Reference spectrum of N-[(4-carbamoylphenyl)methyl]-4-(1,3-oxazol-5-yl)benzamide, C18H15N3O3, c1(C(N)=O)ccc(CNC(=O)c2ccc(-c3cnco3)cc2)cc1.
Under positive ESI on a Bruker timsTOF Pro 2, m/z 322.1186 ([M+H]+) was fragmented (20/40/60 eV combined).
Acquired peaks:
> 30 %: 106.0654, 134.0605 | 5–30 %: 77.0386, 172.0398, 305.0926, 322.1191 | ≤ 5 %: 79.0541, 89.0387, 91.0545, 202.0867
